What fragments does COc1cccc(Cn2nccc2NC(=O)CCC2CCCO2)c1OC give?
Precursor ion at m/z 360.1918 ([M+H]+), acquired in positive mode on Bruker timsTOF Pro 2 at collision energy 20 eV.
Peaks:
MZ | Relative intensity | assignment
:--- | :--- | :---
127.076 | 0.07 | C7H11O2+
136.052 | 0.24 | C6H6N3O+
151.076 | 1.00 | C9H11O2+
234.125 | 0.23 | C12H16N3O2+
360.193 | 0.28 | C19H26N3O4+
CCS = 185.3
